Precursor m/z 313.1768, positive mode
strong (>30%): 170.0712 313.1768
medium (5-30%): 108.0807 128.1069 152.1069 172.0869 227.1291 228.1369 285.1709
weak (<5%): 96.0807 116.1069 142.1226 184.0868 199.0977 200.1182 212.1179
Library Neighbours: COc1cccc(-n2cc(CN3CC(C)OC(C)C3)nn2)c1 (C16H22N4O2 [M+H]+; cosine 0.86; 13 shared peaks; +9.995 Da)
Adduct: [M+H]+
Formula: C16H20N6O
Precursor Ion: C16H21N6O+
Groups: tertiary amine; benzene ring; morpholine; imidazole
Smiles: CC1CN(Cc2cn(-c3ccc4nc[nH]c4c3)nn2)CC(C)O1
Instrument: Orbitrap ID-X
Collision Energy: 20% (normalized)
